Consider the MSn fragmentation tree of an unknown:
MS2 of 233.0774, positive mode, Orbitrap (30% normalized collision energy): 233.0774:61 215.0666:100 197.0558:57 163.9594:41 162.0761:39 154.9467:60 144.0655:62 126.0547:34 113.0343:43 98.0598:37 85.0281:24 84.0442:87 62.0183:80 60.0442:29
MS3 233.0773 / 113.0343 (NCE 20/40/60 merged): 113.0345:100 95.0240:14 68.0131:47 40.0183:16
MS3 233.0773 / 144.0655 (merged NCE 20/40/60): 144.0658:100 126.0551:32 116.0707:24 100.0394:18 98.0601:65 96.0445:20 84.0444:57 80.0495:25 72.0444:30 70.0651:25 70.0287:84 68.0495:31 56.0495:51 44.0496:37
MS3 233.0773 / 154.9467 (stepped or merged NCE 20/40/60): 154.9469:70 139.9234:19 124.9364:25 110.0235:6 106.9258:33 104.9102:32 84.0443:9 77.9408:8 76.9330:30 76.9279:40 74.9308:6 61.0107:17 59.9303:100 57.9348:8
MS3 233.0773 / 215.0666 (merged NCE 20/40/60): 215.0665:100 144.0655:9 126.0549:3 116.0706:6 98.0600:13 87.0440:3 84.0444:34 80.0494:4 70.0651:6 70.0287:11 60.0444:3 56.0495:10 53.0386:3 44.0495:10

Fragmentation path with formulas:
C8H13N2O6+, minus C4H8O4 gives C4H5N2O2+
C8H13N2O6+, minus C2H3NO3 gives C6H10NO3+
C8H13N2O6+, minus H2O gives C8H11N2O5+
Which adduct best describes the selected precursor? [M+H]+
What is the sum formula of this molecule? C8H12N2O6
SMILES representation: O=C1NC2C(O)C(O)C(O)C(CO)N2C1=O
What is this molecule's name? kifunensine
